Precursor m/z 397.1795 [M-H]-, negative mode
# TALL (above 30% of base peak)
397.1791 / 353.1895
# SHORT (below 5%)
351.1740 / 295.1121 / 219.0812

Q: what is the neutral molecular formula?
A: C27H26O3
Q: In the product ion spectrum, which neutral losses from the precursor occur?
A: CO2 (carbon dioxide) to 353.1895
Q: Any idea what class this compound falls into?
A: Naphthalenes / Phenylnaphthalenes
Q: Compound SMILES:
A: O=C(O)c1ccc2cc(-c3ccc(O)c(C45CC6CC(CC(C6)C4)C5)c3)ccc2c1
Q: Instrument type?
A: Orbitrap ID-X
Q: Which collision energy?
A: merged NCE 20/60/75
